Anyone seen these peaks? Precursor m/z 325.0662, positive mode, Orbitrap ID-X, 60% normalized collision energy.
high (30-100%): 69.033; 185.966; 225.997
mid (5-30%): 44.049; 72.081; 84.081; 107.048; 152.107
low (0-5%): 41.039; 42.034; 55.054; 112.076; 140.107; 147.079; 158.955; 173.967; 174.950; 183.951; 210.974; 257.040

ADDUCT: [M+H]+
NEUTRAL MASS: 324.0586
PRECURSOR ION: C13H18BrN4O+
FRAGMENTS: 225.997 C8H9BrN3+; 185.966 C5H5BrN3+; 69.033 C4H5O+
FORMULA: C13H17BrN4O
RDBE: 7
GROUPS: amide, pyrimidine, aryl bromide
SMILES: CN(CC1CN(c2ncc(Br)cn2)C1)C(=O)C1CC1
